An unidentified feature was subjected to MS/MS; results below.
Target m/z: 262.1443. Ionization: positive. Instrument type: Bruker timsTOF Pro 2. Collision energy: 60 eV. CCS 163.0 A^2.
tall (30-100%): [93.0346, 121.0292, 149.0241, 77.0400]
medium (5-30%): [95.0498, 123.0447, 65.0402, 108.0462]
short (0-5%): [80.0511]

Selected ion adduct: [M+H]+. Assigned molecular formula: C15H19NO3. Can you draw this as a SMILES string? c1cc(C(=O)NC2CCCC2(C)C)cc2c1OCO2.
